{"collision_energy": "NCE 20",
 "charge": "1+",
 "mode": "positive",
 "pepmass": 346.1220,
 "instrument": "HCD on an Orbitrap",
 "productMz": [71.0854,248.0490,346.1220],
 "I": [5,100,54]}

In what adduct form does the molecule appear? [M+H]+. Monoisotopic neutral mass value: 345.1147. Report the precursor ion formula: C17H20N3O3S+. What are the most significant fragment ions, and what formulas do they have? 248.0490 C11H10N3O2S+; 71.0854 C5H11+. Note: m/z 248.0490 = C11H10N3O2S+. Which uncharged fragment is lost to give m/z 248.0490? C6H10O. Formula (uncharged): C17H19N3O3S. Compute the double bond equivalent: 10. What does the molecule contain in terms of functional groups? amide, lactam, benzene ring, thiazole. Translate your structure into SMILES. CCC(CC)C(=O)Nc1nc(-c2ccc3c(c2)NC(=O)CO3)cs1.
